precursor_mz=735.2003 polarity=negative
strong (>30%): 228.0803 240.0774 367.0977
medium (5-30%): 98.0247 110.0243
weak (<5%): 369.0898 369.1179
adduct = [2M-H]-
formula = C19H17ClN4O2
fragments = 98.0247 C4H4NO2-
smiles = O=C(NCc1nc2ccccc2[nH]1)C1CC(=O)N(c2ccc(Cl)cc2)C1
instrument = Bruker timsTOF Pro 2
collision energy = 40 eV
ccs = 260.7
